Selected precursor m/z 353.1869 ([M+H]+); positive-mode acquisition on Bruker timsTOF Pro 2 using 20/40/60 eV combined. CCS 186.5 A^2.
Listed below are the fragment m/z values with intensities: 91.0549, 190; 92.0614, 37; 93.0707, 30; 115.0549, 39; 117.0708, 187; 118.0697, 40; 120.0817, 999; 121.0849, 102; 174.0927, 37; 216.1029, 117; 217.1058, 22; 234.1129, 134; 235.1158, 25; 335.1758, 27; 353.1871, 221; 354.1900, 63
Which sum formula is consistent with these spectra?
C21H24N2O3
What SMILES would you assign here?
OCC(CNC(=O)C1CC(=O)N(c2ccc(C)cc2)C1)c1ccccc1
